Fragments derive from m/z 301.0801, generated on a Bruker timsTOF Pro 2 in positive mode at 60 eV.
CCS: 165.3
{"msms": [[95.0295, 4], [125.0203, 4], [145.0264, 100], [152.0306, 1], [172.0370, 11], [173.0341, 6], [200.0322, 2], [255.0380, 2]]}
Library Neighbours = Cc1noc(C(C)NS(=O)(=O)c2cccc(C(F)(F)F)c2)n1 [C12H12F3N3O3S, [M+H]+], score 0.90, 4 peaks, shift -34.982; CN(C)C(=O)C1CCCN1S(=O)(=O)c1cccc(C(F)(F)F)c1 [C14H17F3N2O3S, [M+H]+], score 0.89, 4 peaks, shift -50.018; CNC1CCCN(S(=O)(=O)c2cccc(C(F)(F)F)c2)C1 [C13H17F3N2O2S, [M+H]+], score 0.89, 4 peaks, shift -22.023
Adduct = [M+H]+
Formula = C13H11F3N2O3
Fragments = 173.0341 C9H5N2O2+, 145.0264 C7H4F3+
Smiles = CCOC(=O)c1nn(-c2cccc(C(F)(F)F)c2)cc1O
